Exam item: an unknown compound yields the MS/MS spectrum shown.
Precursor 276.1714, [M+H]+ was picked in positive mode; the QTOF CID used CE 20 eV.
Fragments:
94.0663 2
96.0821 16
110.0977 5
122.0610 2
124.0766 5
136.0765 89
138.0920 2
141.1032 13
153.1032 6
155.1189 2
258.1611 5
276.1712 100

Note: [M+H]+ assumed; M = 276.1714 - 1.0073 = 275.1641 Da.
Candidates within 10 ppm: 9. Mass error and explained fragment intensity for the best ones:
C12H22FN3O3 -1.4 ppm, 35%
C15H21N3O2 +2.7 ppm, 100%
C10H22ClN7 +5.8 ppm, 78%
C8H18FN9O +8.3 ppm, 100%
Coverage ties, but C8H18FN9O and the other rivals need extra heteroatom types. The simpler C15H21N3O2 is right (+2.7 ppm; RDBE 7).
Here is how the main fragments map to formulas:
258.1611 C15H20N3O+, loss of water (H2O)
153.1032 C8H13N2O+, loss of C7H9NO
141.1032 C7H13N2O+, loss of C8H9NO
136.0765 C8H10NO+, loss of C7H12N2O
124.0766 C7H10NO+, loss of C8H12N2O
110.0977 C7H12N+, loss of C8H10N2O2
96.0821 C6H10N+, loss of C9H12N2O2
Cleaved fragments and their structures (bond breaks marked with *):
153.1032 *CNC(=O)C12CCC1CNC2
141.1032 *NC(=O)C12CCC1CNC2
136.0765 *CCc1ccnc(OC)c1
124.0766 *C(=O)C12CCC1CNC2
The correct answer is rac-(1R,5R)-N-[2-(2-methoxypyridin-4-yl)ethyl]-3-azabicyclo[3.2.0]heptane-1-carboxamide, C15H21N3O2, SMILES O(C)c1cc(CCNC(=O)C23CCC2CNC3)ccn1.
